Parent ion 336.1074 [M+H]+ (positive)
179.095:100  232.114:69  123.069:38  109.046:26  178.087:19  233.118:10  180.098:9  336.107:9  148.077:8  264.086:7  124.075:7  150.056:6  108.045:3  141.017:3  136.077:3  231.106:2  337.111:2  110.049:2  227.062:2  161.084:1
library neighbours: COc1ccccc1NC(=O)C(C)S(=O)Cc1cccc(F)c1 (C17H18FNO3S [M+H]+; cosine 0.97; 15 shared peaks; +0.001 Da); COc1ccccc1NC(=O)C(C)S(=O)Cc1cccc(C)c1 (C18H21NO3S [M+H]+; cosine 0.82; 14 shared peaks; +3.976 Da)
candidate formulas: C14H19F2NO4S (-0.5 ppm), C17H18FNO3S (+2.9 ppm), C9H23ClFN5OS2 (-4.6 ppm), C17H15F2NO4 (+9.6 ppm); 70 CHNOPSFCl formulas within 10 ppm
formula: C17H18FNO3S
precursor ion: C17H19FNO3S+
diagnostic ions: 109.046 = fluorobenzyl
rdbe: 9
smiles: COc1ccccc1NC(=O)C(C)S(=O)Cc1ccccc1F
instrument: Bruker timsTOF Pro 2
collision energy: 20 eV
ccs: 170.0
